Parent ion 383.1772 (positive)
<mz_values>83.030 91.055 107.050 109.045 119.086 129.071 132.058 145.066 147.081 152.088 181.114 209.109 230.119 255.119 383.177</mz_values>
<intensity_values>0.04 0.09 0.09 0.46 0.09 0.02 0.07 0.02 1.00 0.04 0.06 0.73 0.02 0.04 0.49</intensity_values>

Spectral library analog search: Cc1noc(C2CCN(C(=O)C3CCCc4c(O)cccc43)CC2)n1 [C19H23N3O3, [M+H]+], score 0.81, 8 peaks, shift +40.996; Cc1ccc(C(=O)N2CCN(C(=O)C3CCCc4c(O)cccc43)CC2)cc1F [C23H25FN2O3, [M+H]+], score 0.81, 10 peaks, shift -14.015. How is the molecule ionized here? [M+H]+. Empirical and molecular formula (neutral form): C22H23FN2O3. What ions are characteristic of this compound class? 109.045 = fluorobenzyl; 91.055 = benzyl/tropylium. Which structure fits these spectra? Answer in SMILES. O=C1CN(C(=O)C2CCCc3c(O)cccc32)CCN1Cc1cccc(F)c1. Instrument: Bruker timsTOF Pro 2. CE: 20/40/60 eV combined. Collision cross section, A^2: 191.9.
